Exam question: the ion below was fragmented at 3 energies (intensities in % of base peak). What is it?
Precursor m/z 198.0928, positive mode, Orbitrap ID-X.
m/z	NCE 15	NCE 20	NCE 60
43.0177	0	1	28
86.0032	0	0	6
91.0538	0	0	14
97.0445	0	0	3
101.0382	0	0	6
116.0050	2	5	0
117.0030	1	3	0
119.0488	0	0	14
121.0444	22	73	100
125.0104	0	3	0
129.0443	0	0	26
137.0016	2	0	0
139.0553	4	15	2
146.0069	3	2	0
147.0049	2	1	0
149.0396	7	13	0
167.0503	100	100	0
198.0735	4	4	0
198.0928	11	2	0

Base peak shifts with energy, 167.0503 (C9H8FO2+) first, then 121.0444 (C8H6F+) at the top of the ramp.
1. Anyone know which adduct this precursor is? [M+H]+
2. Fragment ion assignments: 167.0503 C9H8FO2+; 149.0396 C9H6FO+; 139.0553 C8H8FO+; 121.0444 C8H6F+; 119.0488 C8H7O+; 43.0177 C2H3O+
3. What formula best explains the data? C10H12FNO2
4. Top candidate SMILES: CNC(C)(C(=O)O)c1ccc(F)cc1
